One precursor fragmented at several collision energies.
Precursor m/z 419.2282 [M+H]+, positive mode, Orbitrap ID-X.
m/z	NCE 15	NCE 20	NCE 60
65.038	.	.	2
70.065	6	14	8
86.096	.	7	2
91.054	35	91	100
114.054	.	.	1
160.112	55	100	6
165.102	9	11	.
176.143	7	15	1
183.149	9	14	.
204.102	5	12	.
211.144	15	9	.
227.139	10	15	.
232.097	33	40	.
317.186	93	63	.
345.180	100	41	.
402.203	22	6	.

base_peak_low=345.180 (C19H25N2O4+); base_peak_high=91.054 (C7H7+)
fragments	402.203 C21H28N3O5+; 345.180 C19H25N2O4+; 317.186 C18H25N2O3+; 232.097 C13H14NO3+; 227.139 C11H19N2O3+; 211.144 C11H19N2O2+; 204.102 C12H14NO2+; 183.149 C10H19N2O+
formula	C21H30N4O5
name	Z-Pro-leu-gly-NH2
smiles	CC(C)CC(NC(=O)C1CCCN1C(=O)OCc1ccccc1)C(=O)NCC(N)=O
